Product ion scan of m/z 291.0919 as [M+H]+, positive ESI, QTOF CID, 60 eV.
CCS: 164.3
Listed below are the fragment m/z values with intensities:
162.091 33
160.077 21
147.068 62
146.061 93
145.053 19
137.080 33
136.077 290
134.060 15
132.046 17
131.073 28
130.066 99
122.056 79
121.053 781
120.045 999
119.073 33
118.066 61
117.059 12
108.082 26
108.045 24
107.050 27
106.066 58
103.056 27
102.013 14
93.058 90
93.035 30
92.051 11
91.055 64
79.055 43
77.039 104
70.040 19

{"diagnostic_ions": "77.039 = phenyl", "formula": "C13H14N4O2S", "groups": "lactam, methoxy, thioether, benzene ring", "smiles": "N1(c2ccccc2OC)CCC(Sc2nnc[nH]2)C1=O"}
